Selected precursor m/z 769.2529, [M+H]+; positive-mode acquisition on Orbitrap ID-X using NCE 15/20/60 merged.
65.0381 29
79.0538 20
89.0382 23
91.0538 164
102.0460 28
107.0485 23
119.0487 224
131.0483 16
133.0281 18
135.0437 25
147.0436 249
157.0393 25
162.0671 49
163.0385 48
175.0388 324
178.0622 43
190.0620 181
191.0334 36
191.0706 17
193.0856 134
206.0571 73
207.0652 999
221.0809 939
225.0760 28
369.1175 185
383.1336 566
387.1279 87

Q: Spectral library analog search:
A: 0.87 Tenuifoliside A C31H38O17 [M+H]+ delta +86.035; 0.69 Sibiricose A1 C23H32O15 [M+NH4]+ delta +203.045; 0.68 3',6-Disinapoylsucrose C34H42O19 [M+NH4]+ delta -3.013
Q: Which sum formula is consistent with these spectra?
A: C35H44O19
Q: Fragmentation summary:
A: 383.1336 C18H23O9+; 221.0809 C12H13O4+; 207.0652 C11H11O4+; 175.0388 C10H7O3+; 147.0436 C9H7O2+
Q: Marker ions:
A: 147.0436 = coumaroyl acylium; 91.0538 = benzyl/tropylium
Q: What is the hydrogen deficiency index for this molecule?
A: 14
Q: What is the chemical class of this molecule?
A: Cinnamic acids and derivatives
Q: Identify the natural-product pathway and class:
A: Shikimates and Phenylpropanoids > Lignans
Q: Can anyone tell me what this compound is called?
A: Tenuifoliside C
Q: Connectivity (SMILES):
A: COc1cc(C=CC(=O)OCC2OC(OC3(CO)OC(CO)C(O)C3OC(=O)C=Cc3cc(OC)c(OC)c(OC)c3)C(O)C(O)C2O)cc(OC)c1O
Q: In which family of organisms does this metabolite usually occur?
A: Polygalaceae
